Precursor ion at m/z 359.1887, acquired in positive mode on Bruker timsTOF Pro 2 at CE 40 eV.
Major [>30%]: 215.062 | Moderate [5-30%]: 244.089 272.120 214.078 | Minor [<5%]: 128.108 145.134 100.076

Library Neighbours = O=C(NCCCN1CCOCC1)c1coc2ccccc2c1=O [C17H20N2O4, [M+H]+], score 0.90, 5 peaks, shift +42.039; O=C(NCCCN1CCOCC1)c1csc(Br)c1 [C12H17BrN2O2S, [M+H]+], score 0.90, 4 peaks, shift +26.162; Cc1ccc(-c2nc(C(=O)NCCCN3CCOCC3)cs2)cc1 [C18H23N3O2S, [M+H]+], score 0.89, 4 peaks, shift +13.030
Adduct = [M+H]+
Neutral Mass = 358.1805
Formula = C19H23FN4O2
Precursor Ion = C19H24FN4O2+
Smiles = O=C(NCCCN1CCOCC1)c1cccnc1Nc1cccc(F)c1
